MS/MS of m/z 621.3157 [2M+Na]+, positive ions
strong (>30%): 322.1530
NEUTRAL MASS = 299.1634
FORMULA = C17H21N3O2
PRECURSOR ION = C34H42N6NaO4+
INSTRUMENT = Bruker timsTOF Pro 2
COLLISION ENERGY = 20 eV
CCS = 261.3
